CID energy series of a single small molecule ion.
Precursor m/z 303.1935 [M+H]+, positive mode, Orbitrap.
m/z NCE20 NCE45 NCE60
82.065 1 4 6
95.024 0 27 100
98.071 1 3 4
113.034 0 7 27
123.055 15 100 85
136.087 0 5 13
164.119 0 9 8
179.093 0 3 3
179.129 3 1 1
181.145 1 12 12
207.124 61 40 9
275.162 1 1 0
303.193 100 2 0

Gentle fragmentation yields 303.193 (C15H23N6O+) as the main ion, while stronger fragmentation makes 95.024 (C4H3N2O+) the main ion.
1. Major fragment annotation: 207.124 C10H15N4O+, 181.145 C9H17N4+, 136.087 C7H10N3+, 123.055 C6H7N2O+, 95.024 C4H3N2O+
2. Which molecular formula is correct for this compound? C15H22N6O
3. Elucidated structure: CCn1cnnc1C1CCN(C(=O)c2ccnn2CC)CC1
4. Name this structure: 1-(1-ETHYL-1H-PYRAZOLE-5-CARBONYL)-4-(4-ETHYL-4H-1,2,4-TRIAZOL-3-YL)PIPERIDINE
